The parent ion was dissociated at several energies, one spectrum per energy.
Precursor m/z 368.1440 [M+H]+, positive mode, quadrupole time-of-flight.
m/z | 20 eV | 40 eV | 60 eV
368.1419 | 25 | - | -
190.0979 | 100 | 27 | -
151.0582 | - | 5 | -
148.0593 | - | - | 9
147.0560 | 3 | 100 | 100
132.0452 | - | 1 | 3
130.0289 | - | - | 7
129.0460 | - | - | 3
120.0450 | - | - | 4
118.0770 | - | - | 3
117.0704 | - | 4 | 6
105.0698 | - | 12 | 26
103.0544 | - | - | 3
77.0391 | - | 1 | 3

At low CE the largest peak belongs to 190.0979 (C10H12N3O+); by high CE, 147.0560 (C8H7N2O+) is largest.
Formula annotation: C20H21N3O2S
Which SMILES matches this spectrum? CN(Cc1nc2ccccc2c(=O)[nH]1)C(=O)CSCCc1ccccc1
